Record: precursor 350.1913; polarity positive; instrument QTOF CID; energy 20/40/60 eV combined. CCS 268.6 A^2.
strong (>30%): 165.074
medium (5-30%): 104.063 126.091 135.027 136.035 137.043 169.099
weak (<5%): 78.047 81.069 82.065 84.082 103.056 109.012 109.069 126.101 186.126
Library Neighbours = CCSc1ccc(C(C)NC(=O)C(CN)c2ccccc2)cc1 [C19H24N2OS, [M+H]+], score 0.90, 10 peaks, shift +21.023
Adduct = [M+H]+
Candidate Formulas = C23H24FNO (-0.5 ppm), C12H26F3N3O5 (+4.5 ppm), C18H27N3O2S (+4.7 ppm), C17H29ClFNO3 (+5.8 ppm); 35 CHNOPSFCl formulas within 10 ppm
Formula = C18H27N3O2S
Precursor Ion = C18H28N3O2S+
Rdbe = 7
Smiles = C1CC(CC(N)=O)CCN1C(=O)NC(C)c1ccc(SCC)cc1
